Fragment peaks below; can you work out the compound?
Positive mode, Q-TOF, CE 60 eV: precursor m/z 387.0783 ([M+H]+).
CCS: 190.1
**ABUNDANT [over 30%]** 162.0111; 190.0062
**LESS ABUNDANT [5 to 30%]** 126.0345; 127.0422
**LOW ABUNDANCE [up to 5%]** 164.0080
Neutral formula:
C19H16Cl2N4O
Report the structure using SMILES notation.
O=C(c1ccc(Cl)c2cccnc12)N1CCN(c2ccncc2Cl)CC1
Compound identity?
5-chloro-8-[4-(3-chloropyridin-4-yl)piperazine-1-carbonyl]quinoline
